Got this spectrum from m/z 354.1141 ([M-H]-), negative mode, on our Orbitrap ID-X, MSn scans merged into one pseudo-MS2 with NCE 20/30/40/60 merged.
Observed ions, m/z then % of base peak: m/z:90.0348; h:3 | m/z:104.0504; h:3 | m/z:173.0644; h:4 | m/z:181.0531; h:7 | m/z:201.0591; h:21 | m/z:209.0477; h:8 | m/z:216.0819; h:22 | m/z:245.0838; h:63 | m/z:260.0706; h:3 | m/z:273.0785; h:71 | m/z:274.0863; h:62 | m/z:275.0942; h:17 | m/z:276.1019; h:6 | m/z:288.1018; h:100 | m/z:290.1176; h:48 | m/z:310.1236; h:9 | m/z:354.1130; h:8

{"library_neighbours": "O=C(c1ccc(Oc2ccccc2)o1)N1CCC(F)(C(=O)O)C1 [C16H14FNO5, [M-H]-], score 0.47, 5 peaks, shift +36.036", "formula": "C20H18FNO4", "fragments": "290.1176 C19H16NO2-; 288.1018 C19H14NO2-; 274.0863 C18H12NO2-; 273.0785 C18H11NO2-; 201.0591 C12H8FNO-", "class": "Biphenyls and derivatives", "smiles": "COc1cccc(-c2ccc(NC(=O)C3=C(C(=O)O)CCC3)c(F)c2)c1", "name": "Vidofludimus"}
